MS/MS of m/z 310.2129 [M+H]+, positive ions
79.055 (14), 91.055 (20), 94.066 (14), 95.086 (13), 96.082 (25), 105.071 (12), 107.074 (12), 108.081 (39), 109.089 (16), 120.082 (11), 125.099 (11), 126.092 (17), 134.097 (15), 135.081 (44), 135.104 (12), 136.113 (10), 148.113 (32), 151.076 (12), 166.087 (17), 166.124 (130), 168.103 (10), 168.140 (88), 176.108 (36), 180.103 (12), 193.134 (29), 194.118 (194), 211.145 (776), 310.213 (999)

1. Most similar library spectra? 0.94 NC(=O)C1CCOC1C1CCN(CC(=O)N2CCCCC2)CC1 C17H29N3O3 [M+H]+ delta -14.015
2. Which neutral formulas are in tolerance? C16H27N3O3 (+1.2 ppm), C14H29F2N3S (+1.9 ppm), C15H32ClNO3 (-4.7 ppm), C16H30ClF2N (+6.9 ppm), C12H23N9O (+9.9 ppm); 15 CHNOPSFCl formulas within 10 ppm
3. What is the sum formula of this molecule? C16H27N3O3
4. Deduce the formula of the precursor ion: C16H28N3O3+
5. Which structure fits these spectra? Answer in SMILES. CN(C(=O)CN1CCC(C2OCCC2C(N)=O)CC1)C1CC1
6. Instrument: Bruker timsTOF Pro 2
7. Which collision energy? 20/40/60 eV combined
8. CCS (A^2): 178.7
